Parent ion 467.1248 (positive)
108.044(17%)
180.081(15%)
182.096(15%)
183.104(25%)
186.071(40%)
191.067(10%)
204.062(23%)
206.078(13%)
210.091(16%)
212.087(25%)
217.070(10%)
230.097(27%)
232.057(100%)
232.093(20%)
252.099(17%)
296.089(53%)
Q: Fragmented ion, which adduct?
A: [M+H]+
Q: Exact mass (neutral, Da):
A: 466.1174
Q: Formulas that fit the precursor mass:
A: C22H21F3N2O4S (+0.2 ppm), C18H27ClN2O8S (-0.3 ppm), C9H24Cl2F4N10OS (+1.5 ppm), C19H22F4N2O5S (-2.2 ppm), C21H19FN8S2 (+3.7 ppm); 192 CHNOPSFCl formulas within 5 ppm
Q: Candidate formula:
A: C22H21F3N2O4S
Q: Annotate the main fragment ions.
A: 296.089 C15H13F3NO2+; 252.099 C14H13F3N+; 232.093 C14H12F2N+; 232.057 C13H8F2NO+; 230.097 C14H13FNO+; 210.091 C14H12NO+; 204.062 C12H8F2N+; 180.081 C13H10N+
Q: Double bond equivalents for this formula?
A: 12
Q: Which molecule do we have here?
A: Esaxerenone
Q: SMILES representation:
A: Cc1c(C(=O)Nc2ccc(S(C)(=O)=O)cc2)cn(CCO)c1-c1ccccc1C(F)(F)F
Q: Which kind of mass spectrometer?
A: Orbitrap ID-X
Q: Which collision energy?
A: 60% (normalized)
